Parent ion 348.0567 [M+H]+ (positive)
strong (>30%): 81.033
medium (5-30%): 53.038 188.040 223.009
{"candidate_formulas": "C16H14ClN3O2S (-0.3 ppm), C11H17ClF2NO5P (-1.9 ppm), C12H12F2N3O5P (+3.3 ppm), C10H9F3N7O2P (-3.8 ppm); 55 CHNOPSFCl formulas within 5 ppm", "formula": "C16H14ClN3O2S", "smiles": "O=C(Cc1csc(Nc2cccc(Cl)c2)n1)NCc1ccco1", "instrument": "Orbitrap ID-X", "collision_energy": "NCE 60"}
